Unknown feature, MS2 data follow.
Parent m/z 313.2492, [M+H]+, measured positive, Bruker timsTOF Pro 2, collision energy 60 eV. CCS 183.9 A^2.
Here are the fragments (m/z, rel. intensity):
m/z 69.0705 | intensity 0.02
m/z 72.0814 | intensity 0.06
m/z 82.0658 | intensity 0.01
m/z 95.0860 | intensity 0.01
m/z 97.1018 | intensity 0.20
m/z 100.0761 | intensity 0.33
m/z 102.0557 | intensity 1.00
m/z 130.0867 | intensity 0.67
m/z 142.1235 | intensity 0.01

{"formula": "C17H32N2O3", "smiles": "C1CC(C)CC(OCC(=O)NC(C)CCN2CCOCC2)C1"}
